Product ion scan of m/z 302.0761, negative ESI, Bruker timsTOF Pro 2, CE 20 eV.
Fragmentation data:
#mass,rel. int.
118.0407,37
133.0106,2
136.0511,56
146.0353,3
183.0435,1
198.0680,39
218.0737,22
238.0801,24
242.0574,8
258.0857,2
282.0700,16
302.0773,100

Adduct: [M-H]-
Formula: C12H12F3N3O3
Smiles: Nc1ccncc1C(=O)N1CC(C(=O)O)C(C(F)(F)F)C1
Name: (3S,4S)-1-(4-aminopyridine-3-carbonyl)-4-(trifluoromethyl)pyrrolidine-3-carboxylic acid
